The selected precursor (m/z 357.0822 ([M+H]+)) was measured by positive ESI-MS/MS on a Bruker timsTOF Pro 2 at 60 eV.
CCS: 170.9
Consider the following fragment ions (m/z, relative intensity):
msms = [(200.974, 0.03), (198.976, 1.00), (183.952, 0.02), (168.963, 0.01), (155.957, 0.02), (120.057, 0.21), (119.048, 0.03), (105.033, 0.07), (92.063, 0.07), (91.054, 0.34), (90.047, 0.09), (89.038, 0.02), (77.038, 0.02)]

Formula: C15H21BrN2O3
Groups: amide, methoxy, tertiary amine, benzene ring, pyrrolidine, aryl bromide
Smiles: COCC1(C(N)=O)CCCN1Cc1ccc(OC)cc1Br
